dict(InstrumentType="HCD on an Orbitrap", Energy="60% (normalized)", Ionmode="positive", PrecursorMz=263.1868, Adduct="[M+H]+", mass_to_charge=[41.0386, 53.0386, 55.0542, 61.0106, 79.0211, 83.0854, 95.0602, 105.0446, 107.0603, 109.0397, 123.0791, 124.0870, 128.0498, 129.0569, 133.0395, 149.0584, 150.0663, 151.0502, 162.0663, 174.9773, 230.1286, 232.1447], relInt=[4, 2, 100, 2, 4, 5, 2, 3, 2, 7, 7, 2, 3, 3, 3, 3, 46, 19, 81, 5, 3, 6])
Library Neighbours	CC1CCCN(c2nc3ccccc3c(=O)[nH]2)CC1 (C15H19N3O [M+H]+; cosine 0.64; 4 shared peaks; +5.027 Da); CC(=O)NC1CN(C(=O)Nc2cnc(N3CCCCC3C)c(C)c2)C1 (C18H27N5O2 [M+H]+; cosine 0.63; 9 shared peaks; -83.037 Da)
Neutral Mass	262.1794
Formula	C14H22N4O
Precursor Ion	C14H23N4O+
Smiles	CNC(=O)Nc1cnc(N2CCCCC2C)c(C)c1
